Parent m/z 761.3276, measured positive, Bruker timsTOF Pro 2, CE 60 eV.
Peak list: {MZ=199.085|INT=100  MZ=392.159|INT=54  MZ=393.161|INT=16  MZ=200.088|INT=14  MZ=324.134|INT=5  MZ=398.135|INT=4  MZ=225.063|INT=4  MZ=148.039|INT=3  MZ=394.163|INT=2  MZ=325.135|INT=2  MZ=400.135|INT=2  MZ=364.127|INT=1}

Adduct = [2M+Na]+
Neutral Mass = 369.1689
Precursor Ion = C40H46N6NaO8+
Fragments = 392.159 C20H23N3NaO4+; 324.134 C18H18N3O3+; 225.063 C11H10N2NaO2+; 199.085 C10H12N2NaO+
Formula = C20H23N3O4
Rdbe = 11
Groups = ester, amide, lactam, benzene ring
Name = ethyl 2,4-dimethyl-5-{[3-(2-oxopyrrolidin-1-yl)phenyl]carbamoyl}-1H-pyrrole-3-carboxylate
Smiles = CCOC(=O)c1c(C)[nH]c(C(=O)Nc2cccc(N3CCCC3=O)c2)c1C
